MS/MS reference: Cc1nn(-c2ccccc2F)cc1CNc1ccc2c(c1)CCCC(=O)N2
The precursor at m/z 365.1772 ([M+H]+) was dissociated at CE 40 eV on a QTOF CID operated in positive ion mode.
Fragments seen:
LARGE (above 30% of base peak) | 189.083 [C11H10FN2+]
MEDIUM (5-30%) | 122.040 / 148.056 / 162.072 / 169.077 / 177.084 [C10H10FN2+]
SMALL (below 5%) | 69.057 [C4H7N+] / 133.045 / 161.063 / 365.179 [C21H22FN4O+]
CCS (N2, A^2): 196.5
